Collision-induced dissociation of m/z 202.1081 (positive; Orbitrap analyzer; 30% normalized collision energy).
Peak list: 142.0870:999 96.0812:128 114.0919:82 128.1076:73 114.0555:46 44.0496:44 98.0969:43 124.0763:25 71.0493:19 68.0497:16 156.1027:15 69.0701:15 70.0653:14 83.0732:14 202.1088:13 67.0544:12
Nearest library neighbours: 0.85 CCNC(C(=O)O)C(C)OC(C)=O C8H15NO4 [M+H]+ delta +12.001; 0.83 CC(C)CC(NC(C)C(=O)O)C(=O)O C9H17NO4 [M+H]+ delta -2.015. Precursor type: [M+H]+. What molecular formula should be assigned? C9H15NO4. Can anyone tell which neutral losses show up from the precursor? C2H4O2 (acetic acid) to 142.0870. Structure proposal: COC1CCCCN(CC(=O)O)C1=O.
